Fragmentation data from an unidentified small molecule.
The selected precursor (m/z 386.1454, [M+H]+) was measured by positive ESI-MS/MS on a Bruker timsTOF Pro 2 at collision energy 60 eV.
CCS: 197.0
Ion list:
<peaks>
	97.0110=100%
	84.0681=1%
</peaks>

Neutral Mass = 385.1373
Precursor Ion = C19H21FN5OS+
Fragments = 97.0110 C5H5S+
Formula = C19H20FN5OS
Rdbe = 12
Groups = amide, tertiary amine, benzene ring, piperazine, thiophene, aryl fluoride
Smiles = Cc1nc(C(=O)N2CCN(Cc3cccs3)CC2)nn1-c1ccc(F)cc1
